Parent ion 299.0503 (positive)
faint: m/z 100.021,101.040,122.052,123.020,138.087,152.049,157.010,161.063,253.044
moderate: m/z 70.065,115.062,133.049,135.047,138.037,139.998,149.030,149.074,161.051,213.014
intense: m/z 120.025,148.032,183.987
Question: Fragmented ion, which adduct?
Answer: [M+H]+
Question: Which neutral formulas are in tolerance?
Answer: C12H11FN2O4S (+2.2 ppm), C6H13F3N2O6S (-5.4 ppm), C6H14Cl2F2N4O3 (+6.4 ppm); 66 CHNOPSFCl formulas within 10 ppm
Question: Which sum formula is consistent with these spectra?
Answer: C12H11FN2O4S
Question: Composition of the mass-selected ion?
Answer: C12H12FN2O4S+
Question: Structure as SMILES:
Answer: C=CCN(CC(=O)O)S(=O)(=O)c1cccc(F)c1C#N
Question: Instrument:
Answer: Bruker timsTOF Pro 2
Question: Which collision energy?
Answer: 40 eV
Question: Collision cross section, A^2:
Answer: 157.6
